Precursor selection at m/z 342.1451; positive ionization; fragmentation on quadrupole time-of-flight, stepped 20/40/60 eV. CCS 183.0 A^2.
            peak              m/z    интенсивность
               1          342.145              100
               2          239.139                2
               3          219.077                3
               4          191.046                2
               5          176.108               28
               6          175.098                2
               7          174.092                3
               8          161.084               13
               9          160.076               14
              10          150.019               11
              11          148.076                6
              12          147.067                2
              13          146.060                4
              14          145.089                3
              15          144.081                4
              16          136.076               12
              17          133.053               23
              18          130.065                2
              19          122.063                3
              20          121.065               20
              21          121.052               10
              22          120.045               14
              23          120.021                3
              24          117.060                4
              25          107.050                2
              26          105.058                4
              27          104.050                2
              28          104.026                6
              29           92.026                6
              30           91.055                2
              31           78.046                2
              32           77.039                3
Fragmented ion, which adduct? [M+H]+. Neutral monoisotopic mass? 341.1376. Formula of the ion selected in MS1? C18H20N3O4+. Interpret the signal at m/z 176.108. C11H14NO+. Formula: C18H19N3O4. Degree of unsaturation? 11. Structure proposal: COc1ccccc1N1CCC(NC(=O)c2ccc([N+](=O)[O-])cc2)C1.
